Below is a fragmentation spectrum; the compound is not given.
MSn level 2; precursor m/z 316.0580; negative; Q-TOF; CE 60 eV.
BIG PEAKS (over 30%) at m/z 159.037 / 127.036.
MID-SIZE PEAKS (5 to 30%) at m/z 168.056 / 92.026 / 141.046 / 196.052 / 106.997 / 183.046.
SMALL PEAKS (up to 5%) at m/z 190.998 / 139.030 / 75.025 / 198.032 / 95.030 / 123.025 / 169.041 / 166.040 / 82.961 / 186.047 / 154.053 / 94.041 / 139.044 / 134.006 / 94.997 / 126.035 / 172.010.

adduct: [M-H]-
formula: C12H13F2N3O3S
rdbe: 7
name: 2-(difluoromethyl)-N-[1-(2-hydroxyethyl)-1H-pyrazol-4-yl]benzene-1-sulfonamide
smiles: O=S(=O)(Nc1cnn(CCO)c1)c1ccccc1C(F)F
